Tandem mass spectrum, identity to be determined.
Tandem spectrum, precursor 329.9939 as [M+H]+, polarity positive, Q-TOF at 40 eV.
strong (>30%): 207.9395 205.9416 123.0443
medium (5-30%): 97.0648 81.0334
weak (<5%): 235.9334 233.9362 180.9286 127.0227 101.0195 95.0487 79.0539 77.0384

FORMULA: C13H10BrF2NO2
RDBE: 8
SMILES: Cc1cc(C(=O)Nc2c(F)cc(F)cc2Br)c(C)o1
